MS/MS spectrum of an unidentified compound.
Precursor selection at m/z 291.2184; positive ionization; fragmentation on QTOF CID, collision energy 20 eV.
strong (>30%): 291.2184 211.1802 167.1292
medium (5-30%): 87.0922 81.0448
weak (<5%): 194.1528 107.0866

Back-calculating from [M+H]+, 291.2184 - 1.0073 yields a neutral mass of 290.2111 Da.
We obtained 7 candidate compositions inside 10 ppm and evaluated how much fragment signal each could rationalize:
C16H26N4O +1.6 ppm, 100%
C14H31N2O2P -4.1 ppm, 91%
C9H23FN10 +6.9 ppm, 100%
Fragment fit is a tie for C16H26N4O and C9H23FN10. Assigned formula C16H26N4O (+1.6 ppm, RDBE 6).
Given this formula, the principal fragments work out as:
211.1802 C12H23N2O+, loss of C4H4N2
167.1292 C8H15N4+, loss of C8H12O
87.0922 C4H11N2+, loss of C12H16N2O
81.0448 C4H5N2+, loss of C12H22N2O
The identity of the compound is O=C(CCC1CCCC1)N1CCN(Cc2c[nH]cn2)CC1, formula C16H26N4O.
